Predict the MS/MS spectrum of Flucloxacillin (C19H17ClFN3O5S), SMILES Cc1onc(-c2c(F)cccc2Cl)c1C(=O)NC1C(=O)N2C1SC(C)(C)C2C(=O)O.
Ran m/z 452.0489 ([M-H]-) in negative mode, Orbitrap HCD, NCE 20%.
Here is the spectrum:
INTENSE, > 30 %: 290.999 [C13H8ClN2O2S-] / 311.005. MODERATE, 5–30 %: 388.052 [C18H12ClFN3O4-] / 275.029 / 233.012 [C11H6ClN2O2-]. FAINT, ≤ 5 %: 154.033 [C7H8NOS-] / 247.993 / 248.989.
